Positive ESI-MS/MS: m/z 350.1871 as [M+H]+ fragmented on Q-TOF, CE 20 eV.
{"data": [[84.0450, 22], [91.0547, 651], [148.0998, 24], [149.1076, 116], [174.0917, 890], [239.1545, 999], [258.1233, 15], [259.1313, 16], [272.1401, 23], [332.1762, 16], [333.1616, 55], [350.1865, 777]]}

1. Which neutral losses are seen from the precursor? H3N (ammonia) to 333.1616
2. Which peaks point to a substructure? 91.0547 = benzyl/tropylium
3. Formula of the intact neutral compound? C21H23N3O2
4. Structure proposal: O=C1CCC(C(=O)N2CCCN(Cc3ccccc3)c3ccccc32)N1
5. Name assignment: (5R)-5-(5-benzyl-2,3,4,5-tetrahydro-1H-1,5-benzodiazepine-1-carbonyl)pyrrolidin-2-one
